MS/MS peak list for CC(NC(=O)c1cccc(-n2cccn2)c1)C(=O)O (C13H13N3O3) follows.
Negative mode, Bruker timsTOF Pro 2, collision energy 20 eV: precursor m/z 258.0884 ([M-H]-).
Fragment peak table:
abundant, over 30% at m/z 143.062 [C9H7N2-], 214.098 [C12H12N3O-], 258.088 [C13H12N3O3-].
less abundant, 5 to 30% at m/z 187.088.
low abundance, up to 5% at m/z 116.051 [C8H6N-].
CCS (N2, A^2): 166.0
